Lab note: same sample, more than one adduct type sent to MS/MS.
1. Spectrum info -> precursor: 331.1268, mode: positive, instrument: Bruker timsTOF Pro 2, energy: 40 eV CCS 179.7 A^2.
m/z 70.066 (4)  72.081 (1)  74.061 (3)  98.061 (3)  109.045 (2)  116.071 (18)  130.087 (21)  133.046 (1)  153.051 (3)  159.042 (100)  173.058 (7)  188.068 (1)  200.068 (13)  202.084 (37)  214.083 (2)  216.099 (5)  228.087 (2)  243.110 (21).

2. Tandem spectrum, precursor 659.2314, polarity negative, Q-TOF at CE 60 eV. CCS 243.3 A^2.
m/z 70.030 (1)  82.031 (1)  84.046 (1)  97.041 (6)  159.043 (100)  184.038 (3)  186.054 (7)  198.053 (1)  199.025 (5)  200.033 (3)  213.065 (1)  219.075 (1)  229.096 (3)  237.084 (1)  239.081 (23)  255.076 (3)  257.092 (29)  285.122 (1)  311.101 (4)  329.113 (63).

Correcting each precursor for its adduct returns 330.1195 from 331.1268 as [M+H]+, 330.1193 from 659.2314 as [2M-H]-.
{"formula": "C15H17F3N2O3", "fragments": "from the [M+H]+ precursor, 243.110 C12H14F3N2+, 202.084 C10H11F3N+, 159.042 C8H6F3+, 130.087 C6H12NO2+, 116.071 C5H10NO2+", "smiles": "O=C(O)CCN1CCN(Cc2ccc(C(F)(F)F)cc2)C(=O)C1"}
